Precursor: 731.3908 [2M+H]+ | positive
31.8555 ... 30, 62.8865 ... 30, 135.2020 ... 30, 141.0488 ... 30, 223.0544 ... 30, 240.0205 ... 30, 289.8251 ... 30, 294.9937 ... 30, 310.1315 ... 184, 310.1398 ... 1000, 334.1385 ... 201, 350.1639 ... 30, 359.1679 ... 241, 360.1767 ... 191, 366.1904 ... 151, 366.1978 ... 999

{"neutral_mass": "365.1915", "formula": "C19H25F2N3O2", "precursor_ion": "C38H51F4N6O4+", "smiles": "Cn1cc(C(=O)Nc2cc(F)c(OC(C)(C)C)c(F)c2)c(C(C)(C)C)n1", "name": "N-[4-(tert-butoxy)-3,5-difluorophenyl]-3-tert-butyl-1-methyl-1H-pyrazole-4-carboxamide", "instrument": "Bruker timsTOF Pro 2", "collision_energy": "stepped 20/40/60 eV", "ccs": "268.7"}
